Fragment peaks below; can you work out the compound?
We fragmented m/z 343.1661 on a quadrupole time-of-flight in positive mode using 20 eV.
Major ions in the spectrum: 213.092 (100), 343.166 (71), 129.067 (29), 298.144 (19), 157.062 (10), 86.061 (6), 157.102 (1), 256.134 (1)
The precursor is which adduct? [M+H]+. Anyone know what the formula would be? C19H22N2O4. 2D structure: CC(C)c1cccc(-c2ccc(C(=O)N3CCOC(C(N)=O)C3)o2)c1.
